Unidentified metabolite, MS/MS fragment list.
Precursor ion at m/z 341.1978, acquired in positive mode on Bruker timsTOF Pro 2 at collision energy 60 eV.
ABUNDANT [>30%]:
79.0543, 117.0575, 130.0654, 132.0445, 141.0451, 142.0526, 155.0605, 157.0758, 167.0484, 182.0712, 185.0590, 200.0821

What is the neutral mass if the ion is [M+H]+? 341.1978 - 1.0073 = 340.1905 Da.
Within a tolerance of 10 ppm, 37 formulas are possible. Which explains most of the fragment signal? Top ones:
C19H24N4O2 +1.8 ppm, 100%
C12H21FN10O +6.3 ppm, 68%
C17H23F3N4 +8.9 ppm, 66%
C15H20N10 +9.7 ppm, 89%
Fragment-based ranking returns C19H24N4O2; error = +1.8 ppm, RDBE = 10.
Reading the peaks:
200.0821 C11H10N3O+, loss of C8H15NO
182.0712 C11H8N3+, loss of C8H17NO2
157.0758 C10H9N2+, loss of C9H16N2O2
155.0605 C10H7N2+, loss of C9H18N2O2
142.0526 C9H6N2+, loss of C10H19N2O2
141.0451 C9H5N2+, loss of C10H20N2O2
130.0654 C9H8N+, loss of C10H17N3O2
117.0575 C8H7N+, loss of C11H18N3O2
79.0543 C6H7+, loss of C13H18N4O2
Fragment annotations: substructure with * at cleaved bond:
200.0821 *C(=O)Nc1nn(C)cc1-c1ccccc1
157.0758 *c1nn(C)cc1-c1ccccc1
155.0605 *c1nn(C)cc1-c1ccccc1
142.0526 *c1nn(*)cc1-c1ccccc1
Final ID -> Cn1cc(-c2ccccc2)c(NC(=O)N2CCOCC2C2CCC2)n1 | C19H24N4O2
